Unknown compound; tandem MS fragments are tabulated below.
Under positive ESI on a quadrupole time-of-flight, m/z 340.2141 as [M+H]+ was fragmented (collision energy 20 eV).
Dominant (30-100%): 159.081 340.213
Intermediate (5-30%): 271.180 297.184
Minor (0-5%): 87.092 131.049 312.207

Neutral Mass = 339.2059
Precursor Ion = C19H26N5O+
Formula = C19H25N5O
Rdbe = 10
Smiles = CN(C)C1CN(C(=O)c2cccc(C3CCC3)c2)CC1n1ccnn1
